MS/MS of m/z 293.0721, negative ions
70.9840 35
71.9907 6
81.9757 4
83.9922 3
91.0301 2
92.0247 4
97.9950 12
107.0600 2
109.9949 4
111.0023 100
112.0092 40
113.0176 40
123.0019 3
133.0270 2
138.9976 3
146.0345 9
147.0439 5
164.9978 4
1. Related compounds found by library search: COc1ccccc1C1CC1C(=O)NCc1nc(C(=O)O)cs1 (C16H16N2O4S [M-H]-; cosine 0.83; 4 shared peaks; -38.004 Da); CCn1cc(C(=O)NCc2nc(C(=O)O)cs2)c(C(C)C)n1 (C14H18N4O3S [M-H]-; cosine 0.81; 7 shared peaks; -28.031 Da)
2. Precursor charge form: [M-H]-
3. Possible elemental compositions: C8H17ClF2N2O5 (-0.1 ppm), C12H14N4O3S (+2.4 ppm), C17H11FN2O2 (-3.7 ppm), C11H16ClF5O (-5.5 ppm), C7H14F4N4O2S (+6.9 ppm); 48 CHNOPSFCl formulas within 10 ppm
4. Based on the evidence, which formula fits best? C12H14N4O3S
5. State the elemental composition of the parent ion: C12H13N4O3S-
6. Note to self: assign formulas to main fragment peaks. 123.0019 C5H3N2S-, 113.0176 C4H5N2S-, 111.0023 C4H3N2S-, 109.9949 C4H2N2S-, 92.0247 C4H2N3-, 83.9922 C3H2NS-, 81.9757 C3NS-
7. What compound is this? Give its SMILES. O=C(NCc1nc(C(=O)O)cs1)c1cnn(CCC)c1
8. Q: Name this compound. 2-{[(1-propyl-1H-pyrazol-4-yl)formamido]methyl}-1,3-thiazole-4-carboxylic acid
9. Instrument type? Bruker timsTOF Pro 2
10. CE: 60 eV
11. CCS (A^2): 166.7
